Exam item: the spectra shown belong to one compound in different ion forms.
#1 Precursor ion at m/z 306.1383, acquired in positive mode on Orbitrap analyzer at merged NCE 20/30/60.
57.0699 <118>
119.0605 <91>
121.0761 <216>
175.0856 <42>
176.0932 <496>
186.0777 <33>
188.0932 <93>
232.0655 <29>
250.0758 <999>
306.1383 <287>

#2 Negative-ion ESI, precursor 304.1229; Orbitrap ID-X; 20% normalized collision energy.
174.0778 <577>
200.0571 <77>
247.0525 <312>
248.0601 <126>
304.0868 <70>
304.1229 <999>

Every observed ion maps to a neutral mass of 305.1310 from 306.1383 as [M+H]+, 305.1302 from 304.1229 as [M-H]-.
Formula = C14H19N5OS
Fragments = from the [M+H]+ precursor, 250.0758 C10H12N5OS+; 188.0932 C9H10N5+; 186.0777 C9H8N5+; 176.0932 C8H10N5+; 57.0699 C4H9+
Smiles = Cc1cccc(-c2nc(NC(=O)CSC(C)(C)C)n[nH]2)n1
